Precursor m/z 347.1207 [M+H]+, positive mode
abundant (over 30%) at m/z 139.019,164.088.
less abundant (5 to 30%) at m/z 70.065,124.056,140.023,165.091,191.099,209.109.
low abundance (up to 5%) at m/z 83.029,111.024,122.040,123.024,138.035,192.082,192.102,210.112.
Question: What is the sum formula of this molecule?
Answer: C18H16F2N2O3
Question: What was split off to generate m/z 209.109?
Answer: C7H3FO2
Question: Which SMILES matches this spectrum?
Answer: O=C(NC1CCCN(c2ccccc2F)C1=O)c1ccc(O)cc1F
Question: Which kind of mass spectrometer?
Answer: Bruker timsTOF Pro 2
Question: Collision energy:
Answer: 40 eV
Question: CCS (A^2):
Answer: 177.4
